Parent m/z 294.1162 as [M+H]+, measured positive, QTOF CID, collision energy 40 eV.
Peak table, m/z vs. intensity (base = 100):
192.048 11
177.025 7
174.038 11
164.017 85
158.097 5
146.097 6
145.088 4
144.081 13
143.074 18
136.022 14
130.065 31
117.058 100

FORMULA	C15H19NO3S
SMILES	O=S(=O)(C1CCOCC1)N1CC2(CC2)c2ccccc21
NAME	1'-(oxane-4-sulfonyl)-1',2'-dihydrospiro[cyclopropane-1,3'-indole]
